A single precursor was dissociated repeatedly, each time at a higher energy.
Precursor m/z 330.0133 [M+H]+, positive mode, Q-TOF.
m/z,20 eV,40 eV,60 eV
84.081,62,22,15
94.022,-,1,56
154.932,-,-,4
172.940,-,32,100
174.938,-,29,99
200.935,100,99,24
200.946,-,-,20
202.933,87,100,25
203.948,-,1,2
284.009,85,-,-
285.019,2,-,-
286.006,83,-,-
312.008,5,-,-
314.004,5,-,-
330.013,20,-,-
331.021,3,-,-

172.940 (C6H3BrF+) becomes the base peak at high energy, while 200.935 (C7H3BrFO+) holds that role at low energy.
Fragments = 284.009 C12H12BrFNO+, 200.935 C7H3BrFO+, 172.940 C6H3BrF+, 94.022 C6H3F+, 84.081 C5H10N+
Formula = C13H13BrFNO3
Smiles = O=C(O)C1CCCCN1C(=O)c1ccc(Br)c(F)c1
